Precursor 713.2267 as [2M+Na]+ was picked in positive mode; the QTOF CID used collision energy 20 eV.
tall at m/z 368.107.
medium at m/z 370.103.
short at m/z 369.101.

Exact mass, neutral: 345.1181
Best-fit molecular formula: C14H23N3O3S2
Fragment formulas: 368.107 C14H23N3NaO3S2+
Ring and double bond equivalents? 5
